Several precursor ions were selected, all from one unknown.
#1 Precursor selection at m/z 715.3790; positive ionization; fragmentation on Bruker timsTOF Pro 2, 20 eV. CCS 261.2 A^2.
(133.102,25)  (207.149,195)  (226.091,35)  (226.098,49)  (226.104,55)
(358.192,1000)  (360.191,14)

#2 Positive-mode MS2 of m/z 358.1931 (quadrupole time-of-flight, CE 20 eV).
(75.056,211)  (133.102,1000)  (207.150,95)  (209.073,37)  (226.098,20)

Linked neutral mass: 357.1859 from 715.3790 as [2M+H]+, 357.1858 from 358.1931 as [M+H]+
{"formula": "C20H24FN3O2", "fragments": "from the [M+H]+ precursor, 209.073 C10H10FN2O2+; 207.150 C12H19N2O+; 133.102 C10H13+; 75.056 C2H7N2O+", "smiles": "Cc1ccc(C)c(C(C)NC(=O)CNC(=O)NCc2ccc(F)cc2)c1", "name": "N-[1-(2,5-dimethylphenyl)ethyl]-2-({[(4-fluorophenyl)methyl]carbamoyl}amino)acetamide"}
